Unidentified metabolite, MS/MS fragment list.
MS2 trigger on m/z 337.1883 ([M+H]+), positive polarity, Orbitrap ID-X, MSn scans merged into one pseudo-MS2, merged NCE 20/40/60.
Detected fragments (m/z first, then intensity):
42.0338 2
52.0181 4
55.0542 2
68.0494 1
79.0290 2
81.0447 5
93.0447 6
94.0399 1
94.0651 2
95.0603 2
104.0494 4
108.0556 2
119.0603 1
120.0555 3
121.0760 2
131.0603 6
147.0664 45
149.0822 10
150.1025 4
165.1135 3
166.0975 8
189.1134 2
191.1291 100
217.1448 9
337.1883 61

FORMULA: C17H20N8
SMILES: N#Cc1nccnc1N1CCN(c2nccc(N3CCCC3)n2)CC1
